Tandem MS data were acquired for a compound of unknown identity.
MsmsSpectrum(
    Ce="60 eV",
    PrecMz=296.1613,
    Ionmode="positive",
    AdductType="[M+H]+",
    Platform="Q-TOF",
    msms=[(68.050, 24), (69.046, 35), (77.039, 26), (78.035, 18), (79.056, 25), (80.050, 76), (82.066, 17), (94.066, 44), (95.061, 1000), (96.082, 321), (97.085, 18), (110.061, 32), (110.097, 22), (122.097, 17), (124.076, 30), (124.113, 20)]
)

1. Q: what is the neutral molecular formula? C14H21N3O4
2. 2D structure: COCC1(C(=O)O)CCCN(C(=O)C(C)n2cccn2)C1
